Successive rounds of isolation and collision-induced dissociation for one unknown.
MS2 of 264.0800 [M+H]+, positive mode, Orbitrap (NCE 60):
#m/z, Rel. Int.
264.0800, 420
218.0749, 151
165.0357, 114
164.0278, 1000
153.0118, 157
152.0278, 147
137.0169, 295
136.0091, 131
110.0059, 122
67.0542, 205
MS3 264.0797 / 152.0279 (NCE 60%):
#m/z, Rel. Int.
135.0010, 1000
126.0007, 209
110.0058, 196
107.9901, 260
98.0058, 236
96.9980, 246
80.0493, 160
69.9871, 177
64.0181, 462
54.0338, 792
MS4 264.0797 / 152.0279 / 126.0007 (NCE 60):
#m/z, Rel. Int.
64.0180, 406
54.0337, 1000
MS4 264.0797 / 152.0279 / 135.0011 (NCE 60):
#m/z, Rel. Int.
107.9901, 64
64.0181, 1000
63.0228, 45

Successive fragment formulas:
C12H14N3O2S+, minus C6H8O2 gives C6H6N3S+, minus H3N gives C6H3N2S+
Q: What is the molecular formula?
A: C12H13N3O2S
Q: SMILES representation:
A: N1(c2ncnc3sccc23)CCCC(C(=O)O)C1
